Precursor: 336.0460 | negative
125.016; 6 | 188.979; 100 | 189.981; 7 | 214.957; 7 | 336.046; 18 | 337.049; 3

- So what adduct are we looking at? [M-H]-
- What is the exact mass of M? 337.0539
- Possible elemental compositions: C16H16ClNO3S (-2.0 ppm), C11H12N7O2PS (+6.5 ppm), C11H16NO9P (-8.9 ppm), C8H21Cl2N5OS2 (-9.4 ppm); 98 CHNOPSFCl formulas within 10 ppm
- What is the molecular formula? C16H16ClNO3S
- Write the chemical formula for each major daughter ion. 214.957 C8H4ClO3S-; 188.979 C7H6ClO2S-
- Functional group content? amide, sulfone, benzene ring, aryl chloride
- Which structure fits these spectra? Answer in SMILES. CCc1ccc(NC(=O)CS(=O)(=O)c2ccc(Cl)cc2)cc1
- Name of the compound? 2-(4-chlorobenzenesulfonyl)-N-(4-ethylphenyl)acetamide
- Instrument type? Bruker timsTOF Pro 2
- Collision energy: 20 eV
- CCS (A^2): 192.6
